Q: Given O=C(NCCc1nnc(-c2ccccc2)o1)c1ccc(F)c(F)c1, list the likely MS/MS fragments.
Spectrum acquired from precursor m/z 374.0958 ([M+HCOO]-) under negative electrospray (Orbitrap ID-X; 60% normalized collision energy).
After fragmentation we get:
```text
* 41.9981;100 "CNO-"
* 44.9977;93
* 117.0454;32 "C7H5N2-"
* 159.0559;15 "C9H7N2O-"
* 156.0262;6 "C7H4F2NO-"
* 89.0392;5
* 113.0203;3 "C6H3F2-"
```
